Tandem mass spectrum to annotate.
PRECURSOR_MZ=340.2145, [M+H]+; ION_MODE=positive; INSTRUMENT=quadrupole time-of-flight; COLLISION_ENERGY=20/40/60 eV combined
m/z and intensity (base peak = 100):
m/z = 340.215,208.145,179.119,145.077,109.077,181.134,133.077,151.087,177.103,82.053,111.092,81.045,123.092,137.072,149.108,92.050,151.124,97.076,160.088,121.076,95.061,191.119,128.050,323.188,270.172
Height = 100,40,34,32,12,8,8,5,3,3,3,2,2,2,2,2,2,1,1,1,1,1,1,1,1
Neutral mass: 339.2059. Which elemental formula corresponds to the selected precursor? C19H26N5O+. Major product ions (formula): 208.145 C11H18N3O+; 181.134 C10H17N2O+; 179.119 C10H15N2O+; 145.077 C9H9N2+; 109.077 C6H9N2+. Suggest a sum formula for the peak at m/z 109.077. C6H9N2+. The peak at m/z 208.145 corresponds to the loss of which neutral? C8H8N2. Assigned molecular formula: C19H25N5O. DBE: 10. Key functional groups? secondary amine, benzene ring, imidazole. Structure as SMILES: CCn1ccnc1C1OCCCC1NCc1nc2ccccc2n1C.
